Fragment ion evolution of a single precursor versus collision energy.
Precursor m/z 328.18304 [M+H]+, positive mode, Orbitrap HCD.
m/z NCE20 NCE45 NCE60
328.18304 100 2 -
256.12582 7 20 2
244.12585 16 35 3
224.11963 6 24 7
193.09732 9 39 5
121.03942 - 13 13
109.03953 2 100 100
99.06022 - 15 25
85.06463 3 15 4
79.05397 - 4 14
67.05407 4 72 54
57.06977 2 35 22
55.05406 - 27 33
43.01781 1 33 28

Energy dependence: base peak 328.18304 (C16H24F2N3O2+) at low CE -> 109.03953 (C5H5N2O+) at high CE.
{"fragments": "256.12582 C12H16F2N3O+; 244.12585 C11H16F2N3O+; 224.11963 C11H15FN3O+; 193.09732 C10H13N2O2+; 121.03942 C6H5N2O+; 109.03953 C5H5N2O+; 99.06022 C6H8F+; 85.06463 C5H9O+", "formula": "C16H23F2N3O2", "smiles": "Cc1c(C(=O)NC2CCC(F)(F)CC2)cnn1C1CCOCC1"}
